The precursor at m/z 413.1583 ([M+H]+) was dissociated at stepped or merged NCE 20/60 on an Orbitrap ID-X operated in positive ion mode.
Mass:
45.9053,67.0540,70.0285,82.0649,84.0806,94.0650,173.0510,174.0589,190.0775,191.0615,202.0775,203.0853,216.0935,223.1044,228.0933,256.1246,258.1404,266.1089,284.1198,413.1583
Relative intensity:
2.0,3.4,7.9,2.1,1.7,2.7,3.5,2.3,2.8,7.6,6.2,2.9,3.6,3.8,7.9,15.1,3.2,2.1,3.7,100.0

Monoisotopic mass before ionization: 412.1511
What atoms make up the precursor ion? C22H20F3N4O+
What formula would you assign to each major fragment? 256.1246 C15H15FN3+, 228.0933 C13H11FN3+, 70.0285 C3H4NO+
Looking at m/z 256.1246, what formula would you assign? C15H15FN3+
Neutral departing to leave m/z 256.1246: C7H5F2NO
Which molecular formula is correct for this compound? C22H19F3N4O
Degrees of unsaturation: 14
Structural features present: amide; benzene ring; piperidine; pyrimidine; aryl fluoride
Structure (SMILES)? O=C(Nc1cc(F)cc(F)c1)C1CCCN(c2ccnc(-c3ccc(F)cc3)n2)C1
